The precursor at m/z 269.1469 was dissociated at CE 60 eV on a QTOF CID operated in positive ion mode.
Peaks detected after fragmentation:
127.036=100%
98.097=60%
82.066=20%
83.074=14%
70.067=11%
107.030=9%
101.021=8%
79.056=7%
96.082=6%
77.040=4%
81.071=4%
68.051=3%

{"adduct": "[M+H]+", "neutral_mass": "268.1387", "precursor_ion": "C14H19F2N2O+", "fragments": "127.036 C7H5F2+, 107.030 C7H4F+, 98.097 C6H12N+, 96.082 C6H10N+, 83.074 C5H9N+, 82.066 C5H8N+, 81.071 C6H9+, 70.067 C4H8N+", "formula": "C14H18F2N2O", "rdbe": "6", "groups": "amide, secondary amine, benzene ring, piperidine, aryl fluoride", "smiles": "CC1NCCCC1NC(=O)Cc1ccc(F)cc1F"}
